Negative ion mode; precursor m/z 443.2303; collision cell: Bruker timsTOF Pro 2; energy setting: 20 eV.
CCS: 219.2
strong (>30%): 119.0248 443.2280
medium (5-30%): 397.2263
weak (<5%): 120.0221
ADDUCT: [M+HCOO]-
NEUTRAL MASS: 398.2318
FORMULA: C22H30N4O3
NEUTRAL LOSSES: CH2O2 (formic acid from the adduct) to 397.2263
SMILES: CC(=O)N1CCC(CCC(=O)NC2CCC(Oc3ccc(C#N)cn3)CC2)CC1
